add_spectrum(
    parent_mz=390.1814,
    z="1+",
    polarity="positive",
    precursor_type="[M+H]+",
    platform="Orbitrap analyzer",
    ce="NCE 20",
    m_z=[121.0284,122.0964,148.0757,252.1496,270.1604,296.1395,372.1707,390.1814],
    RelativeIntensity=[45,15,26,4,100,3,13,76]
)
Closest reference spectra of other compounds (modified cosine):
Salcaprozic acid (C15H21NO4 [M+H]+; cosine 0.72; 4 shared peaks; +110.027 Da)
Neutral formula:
C23H23N3O3
Compound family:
Benzenoids > Benzene and substituted derivatives > Anilides
Key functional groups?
amide, phenol, aniline nitrogen, benzene ring
What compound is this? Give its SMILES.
Cc1ccc(NC(=O)c2cccc(N(C)C)c2)cc1NC(=O)c1ccc(O)cc1
